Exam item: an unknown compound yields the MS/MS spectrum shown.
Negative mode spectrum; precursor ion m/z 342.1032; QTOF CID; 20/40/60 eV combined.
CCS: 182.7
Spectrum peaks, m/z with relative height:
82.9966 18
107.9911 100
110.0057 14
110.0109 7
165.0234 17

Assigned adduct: [M-H]-. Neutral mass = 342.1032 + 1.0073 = 343.1105 Da.
Elemental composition C16H17N5O2S (+0.5 ppm, RDBE 11), picked from 67 formulas within 10 ppm.
Breaking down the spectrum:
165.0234 C6H5N4S-, loss of C10H11NO2
82.9966 C4H3S-, loss of C12H13N5O2
Proposed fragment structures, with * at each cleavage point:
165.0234 *Cn1nnc(-c2cccs2)n1
82.9966 *c1cccs1
The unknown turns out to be N-[2-(2-methoxyphenyl)ethyl]-2-[5-(thiophen-2-yl)-2H-1,2,3,4-tetrazol-2-yl]acetamide; its formula is C16H17N5O2S and its SMILES is COc1ccccc1CCNC(=O)Cn1nnc(-c2cccs2)n1.
